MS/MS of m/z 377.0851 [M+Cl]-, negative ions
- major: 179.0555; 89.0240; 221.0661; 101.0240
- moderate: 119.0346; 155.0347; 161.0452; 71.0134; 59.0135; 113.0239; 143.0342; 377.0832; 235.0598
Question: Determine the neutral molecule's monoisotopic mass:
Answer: 342.1162
Question: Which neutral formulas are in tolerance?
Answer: C13H21ClF2N2O4 (-0.3 ppm), C12H21F3N4S2 (-0.8 ppm), C12H22O11 (-1.5 ppm); 34 CHNOPSFCl formulas within 5 ppm
Question: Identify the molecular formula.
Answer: C12H22O11
Question: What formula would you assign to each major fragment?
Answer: 221.0661 C8H13O7-; 179.0555 C6H11O6-; 161.0452 C6H9O5-; 155.0347 C7H7O4-; 119.0346 C4H7O4-; 101.0240 C4H5O3-; 89.0240 C3H5O3-; 71.0134 C3H3O2-
Question: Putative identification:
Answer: Melibiose, pure
Question: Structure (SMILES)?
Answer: O=CC(O)C(O)C(O)C(O)COC1OC(CO)C(O)C(O)C1O
Question: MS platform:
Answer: Orbitrap ID-X
Question: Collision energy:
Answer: 30% (normalized)
